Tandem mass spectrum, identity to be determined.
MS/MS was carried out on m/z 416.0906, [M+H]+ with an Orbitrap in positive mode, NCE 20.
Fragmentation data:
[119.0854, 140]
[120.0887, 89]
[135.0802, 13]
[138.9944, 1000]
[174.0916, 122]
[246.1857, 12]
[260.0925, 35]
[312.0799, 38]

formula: C21H18ClNO6
smiles: O=C(Cc1c(C)n(C(=O)c2ccc(Cl)cc2)c2ccc(OC)cc12)OCC(=O)O
name: acemetacin
